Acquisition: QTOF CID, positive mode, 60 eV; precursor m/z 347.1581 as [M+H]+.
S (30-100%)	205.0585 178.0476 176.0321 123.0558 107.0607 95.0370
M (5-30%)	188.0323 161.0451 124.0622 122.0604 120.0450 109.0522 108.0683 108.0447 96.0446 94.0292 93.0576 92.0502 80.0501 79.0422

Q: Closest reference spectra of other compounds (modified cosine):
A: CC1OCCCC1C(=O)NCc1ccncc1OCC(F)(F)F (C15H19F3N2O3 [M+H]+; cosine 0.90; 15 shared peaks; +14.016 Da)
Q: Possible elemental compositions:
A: C16H21F3N2O3 (+1.1 ppm), C22H22N2S (+1.3 ppm), C16H27ClN2O2S (+7.6 ppm), C19H26N2S2 (-8.4 ppm); 65 CHNOPSFCl formulas within 10 ppm
Q: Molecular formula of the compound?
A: C16H21F3N2O3
Q: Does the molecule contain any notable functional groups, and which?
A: amide, pyridine, trifluoromethyl
Q: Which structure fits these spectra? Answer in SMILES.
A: CCC1OCCCC1C(=O)NCc1ccncc1OCC(F)(F)F
